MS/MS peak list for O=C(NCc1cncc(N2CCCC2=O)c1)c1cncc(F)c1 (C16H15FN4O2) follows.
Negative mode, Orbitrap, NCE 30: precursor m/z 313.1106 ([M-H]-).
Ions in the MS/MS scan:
143.0615 100 C9H7N2-
216.0780 19 C11H10N3O2-
313.1111 18 C16H14FN4O2-
96.0256 10 C5H3FN-
